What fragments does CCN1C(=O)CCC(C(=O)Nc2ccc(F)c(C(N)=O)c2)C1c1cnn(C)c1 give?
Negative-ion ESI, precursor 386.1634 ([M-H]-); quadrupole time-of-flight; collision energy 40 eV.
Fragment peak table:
- >30%: 98.061; 140.072; 153.048; 161.072; 343.158; 386.162
- 5-30%: 110.040; 112.077; 135.089; 206.131; 207.055; 232.109
Collision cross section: 199.6
